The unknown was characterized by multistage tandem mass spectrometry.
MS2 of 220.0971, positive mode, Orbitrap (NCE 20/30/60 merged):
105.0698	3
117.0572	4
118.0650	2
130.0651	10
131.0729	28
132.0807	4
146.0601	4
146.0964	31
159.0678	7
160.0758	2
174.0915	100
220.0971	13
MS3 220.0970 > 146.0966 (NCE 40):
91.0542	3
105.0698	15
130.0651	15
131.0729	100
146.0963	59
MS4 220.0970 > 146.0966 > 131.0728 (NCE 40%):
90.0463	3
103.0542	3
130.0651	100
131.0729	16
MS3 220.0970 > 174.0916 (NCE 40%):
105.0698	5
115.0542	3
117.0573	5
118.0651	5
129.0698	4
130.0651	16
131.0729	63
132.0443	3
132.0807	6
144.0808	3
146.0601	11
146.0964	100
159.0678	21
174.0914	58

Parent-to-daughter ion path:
C12H14NO3+ -(C2H2O3)-> C10H12N+ -(CH3)-> C9H9N+
C12H14NO3+ -(CH2O2)-> C11H12NO+
adduct	[M+H]+
formula	C12H13NO3
smiles	CN1C(=O)CC(C)(C(=O)O)c2ccccc21
